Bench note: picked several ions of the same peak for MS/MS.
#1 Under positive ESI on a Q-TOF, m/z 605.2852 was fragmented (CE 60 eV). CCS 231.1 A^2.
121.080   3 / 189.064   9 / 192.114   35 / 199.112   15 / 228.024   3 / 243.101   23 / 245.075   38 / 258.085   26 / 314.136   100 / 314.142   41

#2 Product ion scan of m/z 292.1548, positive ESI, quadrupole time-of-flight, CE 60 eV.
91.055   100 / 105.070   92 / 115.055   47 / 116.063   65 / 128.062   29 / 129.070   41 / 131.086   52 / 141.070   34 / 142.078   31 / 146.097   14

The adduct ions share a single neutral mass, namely 291.1480 from 605.2852 as [2M+Na]+, 291.1475 from 292.1548 as [M+H]+.
formula	C16H21NO4
fragments	from the [2M+Na]+ precursor, 314.136 C16H21NNaO4+, 243.101 C15H15O3+, 199.112 C14H15O+, 192.114 C12H16O2+
smiles	Cc1ccc(C2OCCCC2C(=O)N(C)CC(=O)O)cc1
